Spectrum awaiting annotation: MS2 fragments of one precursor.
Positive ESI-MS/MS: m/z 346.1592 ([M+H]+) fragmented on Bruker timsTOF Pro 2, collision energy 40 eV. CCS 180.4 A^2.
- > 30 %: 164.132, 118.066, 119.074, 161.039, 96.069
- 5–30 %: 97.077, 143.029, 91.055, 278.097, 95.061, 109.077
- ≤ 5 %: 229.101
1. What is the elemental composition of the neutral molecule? C18H23N3O2S
2. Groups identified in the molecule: aniline nitrogen; sulfonamide; benzene ring; pyrazole
3. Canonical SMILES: Cc1nn(CC2CCC2)c(C)c1S(=O)(=O)N1CCc2ccccc21
